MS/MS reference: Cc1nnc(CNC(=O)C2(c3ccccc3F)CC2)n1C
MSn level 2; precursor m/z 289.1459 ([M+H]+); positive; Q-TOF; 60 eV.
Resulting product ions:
pic 83.029 intensité 5 / pic 89.039 intensité 4 / pic 98.072 intensité 4 / pic 109.046 intensité 71 / pic 115.055 intensité 100 / pic 133.046 intensité 57 / pic 135.061 intensité 24
Ion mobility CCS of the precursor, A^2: 167.4
